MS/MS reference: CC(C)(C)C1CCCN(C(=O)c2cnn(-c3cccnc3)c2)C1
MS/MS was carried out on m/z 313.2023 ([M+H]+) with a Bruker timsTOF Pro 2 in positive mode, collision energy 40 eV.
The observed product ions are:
105.045 <0.08> 121.040 <0.05> 142.160 <0.10> 144.056 <0.05> 145.040 <0.30> 145.063 <0.05> 147.056 <0.02> 159.080 <0.04> 172.051 <1.00> 174.067 <0.09> 201.078 <0.06> 313.203 <0.94>
